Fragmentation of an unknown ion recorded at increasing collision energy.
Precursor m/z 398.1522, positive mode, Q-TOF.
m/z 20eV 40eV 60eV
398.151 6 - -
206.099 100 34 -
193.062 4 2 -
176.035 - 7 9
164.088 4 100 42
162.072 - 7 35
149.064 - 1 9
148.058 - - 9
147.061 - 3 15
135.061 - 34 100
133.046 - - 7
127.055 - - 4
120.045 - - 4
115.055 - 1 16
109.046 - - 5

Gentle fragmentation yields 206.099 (C12H13FNO+) as the main ion, while stronger fragmentation makes 135.061 (C9H8F+) the main ion.
{"adduct": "[M+H]+", "formula": "C21H20FN3O4", "smiles": "CC(=O)N1CCC(NC(=O)c2cccc3c2oc(=O)n3C)c2ccc(F)cc2C1"}
